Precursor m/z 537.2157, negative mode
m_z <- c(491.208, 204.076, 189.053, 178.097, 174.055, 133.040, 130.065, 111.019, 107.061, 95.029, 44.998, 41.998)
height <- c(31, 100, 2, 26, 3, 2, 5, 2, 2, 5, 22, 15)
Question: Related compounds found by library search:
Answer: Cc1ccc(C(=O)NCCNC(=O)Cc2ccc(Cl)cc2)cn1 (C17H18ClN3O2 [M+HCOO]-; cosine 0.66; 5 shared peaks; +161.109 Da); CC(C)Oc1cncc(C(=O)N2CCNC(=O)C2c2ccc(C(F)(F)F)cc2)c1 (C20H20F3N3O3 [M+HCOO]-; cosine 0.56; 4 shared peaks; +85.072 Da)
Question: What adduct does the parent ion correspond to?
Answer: [M+HCOO]-
Question: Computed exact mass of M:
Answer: 492.2173
Question: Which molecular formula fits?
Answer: C27H29FN4O4
Question: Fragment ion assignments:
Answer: 491.208 C27H28FN4O4-, 41.998 CNO-
Question: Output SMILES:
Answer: COc1cc2c(cc1OC)C(c1ccc(F)cc1)N(C(=O)NC(C)C(=O)NCc1ccccn1)CC2
Question: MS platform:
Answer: Orbitrap ID-X
Question: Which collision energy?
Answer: merged NCE 15/20/60
